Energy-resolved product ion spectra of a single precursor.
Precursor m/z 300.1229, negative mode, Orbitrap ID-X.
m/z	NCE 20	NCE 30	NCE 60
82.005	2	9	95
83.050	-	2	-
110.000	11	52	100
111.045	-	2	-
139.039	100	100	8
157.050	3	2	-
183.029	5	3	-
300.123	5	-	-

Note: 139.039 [C7H7O3-] is the top peak at low CE, replaced by 110.000 [C5H2O3-] once the energy is high.
Adduct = [M-H]-
Formula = C17H19NO4
Smiles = CCOc1coc(C(=O)NCCCc2ccccc2)cc1=O
